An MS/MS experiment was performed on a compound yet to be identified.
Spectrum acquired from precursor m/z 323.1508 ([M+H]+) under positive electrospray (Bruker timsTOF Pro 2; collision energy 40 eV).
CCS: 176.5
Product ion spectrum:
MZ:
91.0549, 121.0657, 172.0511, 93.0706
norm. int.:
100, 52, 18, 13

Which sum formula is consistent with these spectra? C18H18N4O2. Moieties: amide, methoxy, benzene ring. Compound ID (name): N-[(2-methoxyphenyl)methyl]-N-methyl-2-phenyl-2H-1,2,3-triazole-4-carboxamide. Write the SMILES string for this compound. COc1ccccc1CN(C)C(=O)c1cnn(-c2ccccc2)n1.
